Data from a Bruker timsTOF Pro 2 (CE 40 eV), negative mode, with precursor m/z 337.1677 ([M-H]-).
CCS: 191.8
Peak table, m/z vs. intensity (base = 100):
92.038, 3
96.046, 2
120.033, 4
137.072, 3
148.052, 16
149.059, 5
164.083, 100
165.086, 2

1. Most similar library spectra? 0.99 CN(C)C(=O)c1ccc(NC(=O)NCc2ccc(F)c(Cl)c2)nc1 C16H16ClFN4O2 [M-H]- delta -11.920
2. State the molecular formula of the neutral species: C19H22N4O2
3. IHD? 11
4. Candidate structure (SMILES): CN(C)C(=O)c1ccc(NC2CC(=O)N(Cc3ccccc3)C2)nc1
5. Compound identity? 6-[(1-benzyl-5-oxopyrrolidin-3-yl)amino]-N,N-dimethylpyridine-3-carboxamide
